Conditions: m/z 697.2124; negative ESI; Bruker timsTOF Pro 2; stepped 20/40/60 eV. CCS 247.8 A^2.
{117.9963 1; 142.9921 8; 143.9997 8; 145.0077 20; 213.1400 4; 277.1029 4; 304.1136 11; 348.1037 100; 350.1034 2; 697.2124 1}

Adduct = [2M-H]-
Formula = C16H19N3O4S
Precursor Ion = C32H37N6O8S2-
Rdbe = 9
Smiles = n1(CC(=O)O)cc(S(=O)(=O)N2CCCc3c(C)cc(C)cc32)cn1
